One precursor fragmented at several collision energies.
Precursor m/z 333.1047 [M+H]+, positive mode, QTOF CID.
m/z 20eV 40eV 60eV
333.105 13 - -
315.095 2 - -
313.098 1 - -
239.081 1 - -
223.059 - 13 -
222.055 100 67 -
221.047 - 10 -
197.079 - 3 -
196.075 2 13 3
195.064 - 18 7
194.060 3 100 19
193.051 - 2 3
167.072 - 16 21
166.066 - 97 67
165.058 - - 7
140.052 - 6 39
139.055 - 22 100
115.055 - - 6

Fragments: 222.055 C14H8NO2+; 196.075 C13H10NO+; 194.060 C13H8NO+; 140.052 C4H8F2NO2+
Formula: C17H14F2N2O3
Smiles: O=C(NCC(F)(F)CO)c1ccc2noc(-c3ccccc3)c2c1
